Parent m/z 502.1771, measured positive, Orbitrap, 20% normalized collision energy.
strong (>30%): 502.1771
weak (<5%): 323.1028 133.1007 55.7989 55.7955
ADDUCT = [M+H]+
FORMULA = C28H24FN3O5
SMILES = COc1cc2nccc(Oc3ccc(NC(=O)C4(C(=O)Nc5ccc(F)cc5)CC4)cc3)c2cc1OC
NAME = Cabozantinib
